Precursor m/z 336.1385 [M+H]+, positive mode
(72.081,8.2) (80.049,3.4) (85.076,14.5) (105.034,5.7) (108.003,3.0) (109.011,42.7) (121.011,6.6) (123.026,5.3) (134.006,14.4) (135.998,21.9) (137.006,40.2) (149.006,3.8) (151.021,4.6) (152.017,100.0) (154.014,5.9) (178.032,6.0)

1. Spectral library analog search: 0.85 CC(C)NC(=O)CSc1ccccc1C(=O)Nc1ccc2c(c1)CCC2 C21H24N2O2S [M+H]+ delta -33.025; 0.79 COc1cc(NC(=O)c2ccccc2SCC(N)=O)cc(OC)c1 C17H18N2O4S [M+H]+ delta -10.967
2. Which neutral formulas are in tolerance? C11H24F2NO6P (+0.9 ppm), C16H18F5NO (+1.1 ppm), C16H21N3O3S (+2.6 ppm), C8H20ClF2N7O3 (+8.4 ppm), C11H25ClF2N3O2P (-8.6 ppm); 59 CHNOPSFCl formulas within 10 ppm
3. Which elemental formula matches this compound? C16H21N3O3S
4. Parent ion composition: C16H22N3O3S+
5. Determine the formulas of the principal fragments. 152.017 C7H6NOS+, 137.006 C7H5OS+, 134.006 C7H4NS+, 109.011 C6H5S+, 85.076 C4H9N2+
6. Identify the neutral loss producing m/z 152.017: C9H16N2O2
7. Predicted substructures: amide, lactam, thioether, benzene ring, piperazine
8. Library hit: 2-{[2-(3-oxopiperazine-1-carbonyl)phenyl]sulfanyl}-N-(propan-2-yl)acetamide
9. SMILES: CC(C)NC(=O)CSc1ccccc1C(=O)N1CCNC(=O)C1
10. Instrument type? Bruker timsTOF Pro 2
11. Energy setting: 60 eV
12. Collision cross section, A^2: 178.7
